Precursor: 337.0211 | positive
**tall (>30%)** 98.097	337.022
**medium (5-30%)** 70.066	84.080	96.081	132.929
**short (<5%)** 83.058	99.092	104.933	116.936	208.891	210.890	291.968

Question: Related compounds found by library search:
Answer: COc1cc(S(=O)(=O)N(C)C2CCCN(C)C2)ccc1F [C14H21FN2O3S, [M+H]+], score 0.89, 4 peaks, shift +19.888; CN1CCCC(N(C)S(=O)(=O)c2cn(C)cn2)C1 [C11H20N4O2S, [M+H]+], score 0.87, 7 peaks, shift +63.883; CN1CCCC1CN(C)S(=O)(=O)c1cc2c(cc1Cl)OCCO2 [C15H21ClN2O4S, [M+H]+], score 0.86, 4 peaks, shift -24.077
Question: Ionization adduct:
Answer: [M+H]+
Question: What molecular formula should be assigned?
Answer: C11H17BrN2O3S
Question: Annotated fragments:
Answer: 98.097 C6H12N+, 96.081 C6H10N+, 84.080 C5H10N+, 70.066 C4H8N+
Question: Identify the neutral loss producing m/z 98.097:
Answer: C5H6BrNO3S
Question: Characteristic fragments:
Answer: 84.080 = tetrahydropyridinium (piperidine type)
Question: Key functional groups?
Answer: tertiary amine, sulfonamide, piperidine, furan, aryl bromide
Question: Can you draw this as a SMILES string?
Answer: S(=O)(=O)(c1ccc(Br)o1)N(C)C1CCCN(C)C1
Question: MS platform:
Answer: Bruker timsTOF Pro 2
Question: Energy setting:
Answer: stepped 20/40/60 eV
Question: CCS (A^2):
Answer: 168.6
